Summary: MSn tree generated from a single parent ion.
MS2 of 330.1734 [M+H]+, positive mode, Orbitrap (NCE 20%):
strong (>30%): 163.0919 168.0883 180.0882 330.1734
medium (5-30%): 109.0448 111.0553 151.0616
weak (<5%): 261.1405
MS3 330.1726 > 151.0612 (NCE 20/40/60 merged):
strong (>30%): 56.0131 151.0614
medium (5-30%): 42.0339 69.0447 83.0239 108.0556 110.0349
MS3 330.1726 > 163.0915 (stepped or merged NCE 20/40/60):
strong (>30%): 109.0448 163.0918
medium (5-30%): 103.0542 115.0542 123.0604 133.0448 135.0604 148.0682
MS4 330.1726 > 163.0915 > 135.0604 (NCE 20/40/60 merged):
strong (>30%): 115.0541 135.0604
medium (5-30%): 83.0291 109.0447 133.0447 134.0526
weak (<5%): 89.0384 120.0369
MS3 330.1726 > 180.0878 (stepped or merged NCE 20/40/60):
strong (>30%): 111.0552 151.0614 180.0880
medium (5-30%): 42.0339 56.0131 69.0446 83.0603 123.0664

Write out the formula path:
C17H21FN5O+ -(C11H14FN)-> C6H7N4O+
C17H21FN5O+ -(C6H9N5O)-> C11H12F+ -(C2H4)-> C9H8F+
C17H21FN5O+ -(C10H11F)-> C7H10N5O+
1. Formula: C17H20FN5O
2. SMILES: Fc1ccc(CC2(CNC(=O)N3CCn4ncnc4C3)CC2)cc1
